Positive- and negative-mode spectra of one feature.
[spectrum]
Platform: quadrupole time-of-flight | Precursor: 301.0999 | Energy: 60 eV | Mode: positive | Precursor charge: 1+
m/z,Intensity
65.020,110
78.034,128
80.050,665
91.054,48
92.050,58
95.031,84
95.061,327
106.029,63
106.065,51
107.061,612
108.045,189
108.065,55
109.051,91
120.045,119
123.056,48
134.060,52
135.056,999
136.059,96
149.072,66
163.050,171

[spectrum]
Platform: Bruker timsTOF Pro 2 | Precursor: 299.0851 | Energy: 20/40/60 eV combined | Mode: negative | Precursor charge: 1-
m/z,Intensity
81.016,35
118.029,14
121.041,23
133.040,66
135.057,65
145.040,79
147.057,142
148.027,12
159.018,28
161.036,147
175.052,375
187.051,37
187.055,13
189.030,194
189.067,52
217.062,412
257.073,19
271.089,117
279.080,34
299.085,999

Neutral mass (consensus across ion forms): 300.0926 from 301.0999 as [M+H]+, 300.0924 from 299.0851 as [M-H]-
Composition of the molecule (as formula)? C13H14F2N2O4. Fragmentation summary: from the [M+H]+ precursor, 135.056 C7H7N2O+, 108.045 C6H6NO+, 107.061 C6H7N2+, 95.061 C5H7N2+, 80.050 C5H6N+. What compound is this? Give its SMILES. O=C(CCOCC(F)F)Nc1ccc2c(c1)OCC(=O)N2. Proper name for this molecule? 3-(2,2-difluoroethoxy)-N-(3-oxo-3,4-dihydro-2H-1,4-benzoxazin-7-yl)propanamide.
